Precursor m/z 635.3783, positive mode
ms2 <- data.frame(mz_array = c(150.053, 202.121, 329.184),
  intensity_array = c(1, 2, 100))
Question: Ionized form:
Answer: [2M+Na]+
Question: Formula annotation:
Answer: C17H26N2O3
Question: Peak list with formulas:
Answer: 329.184 C17H26N2NaO3+
Question: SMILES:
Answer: O=C(NCC1CCCO1)N(Cc1ccoc1)C1CCCCC1
Question: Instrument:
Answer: Bruker timsTOF Pro 2
Question: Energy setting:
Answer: 40 eV
Question: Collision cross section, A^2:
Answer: 249.3
